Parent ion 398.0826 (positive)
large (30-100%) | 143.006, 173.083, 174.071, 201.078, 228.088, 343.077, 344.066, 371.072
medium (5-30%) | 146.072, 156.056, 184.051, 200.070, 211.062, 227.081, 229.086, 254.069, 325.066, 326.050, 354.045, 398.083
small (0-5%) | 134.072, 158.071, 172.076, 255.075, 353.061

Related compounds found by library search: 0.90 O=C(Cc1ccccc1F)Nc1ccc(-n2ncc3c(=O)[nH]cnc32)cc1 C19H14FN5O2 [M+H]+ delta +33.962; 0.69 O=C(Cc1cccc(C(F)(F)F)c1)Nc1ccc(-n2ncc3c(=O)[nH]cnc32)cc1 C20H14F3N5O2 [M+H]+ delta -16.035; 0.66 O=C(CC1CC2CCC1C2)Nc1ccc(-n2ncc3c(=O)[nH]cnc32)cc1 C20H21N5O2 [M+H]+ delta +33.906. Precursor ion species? [M+H]+. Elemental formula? C19H13ClFN5O2. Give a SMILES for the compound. O=C(Cc1c(F)cccc1Cl)Nc1ccc(-n2ncc3c(=O)[nH]cnc32)cc1. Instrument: Bruker timsTOF Pro 2. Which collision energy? 40 eV. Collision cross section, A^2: 200.2.
